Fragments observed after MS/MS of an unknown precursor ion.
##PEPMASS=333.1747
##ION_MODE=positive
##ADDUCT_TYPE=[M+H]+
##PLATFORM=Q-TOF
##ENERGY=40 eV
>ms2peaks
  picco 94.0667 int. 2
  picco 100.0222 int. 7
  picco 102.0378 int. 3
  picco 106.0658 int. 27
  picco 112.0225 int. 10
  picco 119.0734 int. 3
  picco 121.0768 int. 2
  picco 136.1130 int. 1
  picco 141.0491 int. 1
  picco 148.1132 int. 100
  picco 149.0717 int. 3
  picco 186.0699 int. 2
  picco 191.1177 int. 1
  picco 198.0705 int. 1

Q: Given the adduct [M+H]+, what is the neutral mass? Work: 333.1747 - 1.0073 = 332.1674 Da.
Of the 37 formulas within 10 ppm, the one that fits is C17H24N4OS (+1.0 ppm, RDBE 8).
Going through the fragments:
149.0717 C8H9N2O+, loss of C9H16N2S
148.1132 C10H14N+, loss of C7H11N3OS
112.0225 C5H6NS+, loss of C12H19N3O
106.0658 C7H8N+, loss of C10H17N3OS
100.0222 C4H6NS+, loss of C13H19N3O
Record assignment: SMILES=c1(CN(C)C(=O)NCc2ccc(NCCC)cc2)scnc1C; formula=C17H24N4OS
